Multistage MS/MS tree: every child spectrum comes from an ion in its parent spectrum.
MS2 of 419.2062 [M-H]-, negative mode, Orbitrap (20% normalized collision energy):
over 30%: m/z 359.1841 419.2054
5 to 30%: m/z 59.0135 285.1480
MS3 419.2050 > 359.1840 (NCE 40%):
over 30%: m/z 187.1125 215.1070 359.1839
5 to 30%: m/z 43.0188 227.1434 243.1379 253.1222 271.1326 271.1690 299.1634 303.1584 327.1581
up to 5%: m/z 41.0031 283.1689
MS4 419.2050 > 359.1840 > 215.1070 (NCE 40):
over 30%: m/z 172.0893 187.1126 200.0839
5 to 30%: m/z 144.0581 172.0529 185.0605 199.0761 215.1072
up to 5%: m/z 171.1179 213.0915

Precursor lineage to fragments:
C23H31O7- -(C2H4O2)-> C21H27O5- -(C7H12O3)-> C14H15O2-
Q: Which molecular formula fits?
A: C23H32O7
Q: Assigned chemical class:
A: Lipids and lipid-like molecules > Prenol lipids > Diterpenoids
Q: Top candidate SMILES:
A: c1c(C(C)C)cc2c(c1O)C1(C)C(O)CCC(C)(C(=O)OC)C1C(OC(C)=O)C2O
